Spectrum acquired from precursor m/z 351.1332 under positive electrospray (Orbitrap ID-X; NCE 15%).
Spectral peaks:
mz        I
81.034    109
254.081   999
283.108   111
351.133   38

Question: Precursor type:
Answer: [M+H]+
Question: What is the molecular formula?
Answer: C20H18N2O4
Question: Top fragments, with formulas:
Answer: 283.108 C16H15N2O3+, 254.081 C15H12NO3+, 81.034 C5H5O+
Question: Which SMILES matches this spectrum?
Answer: O=C(COc1ccccc1)Nc1cccc(C(=O)NCc2ccco2)c1
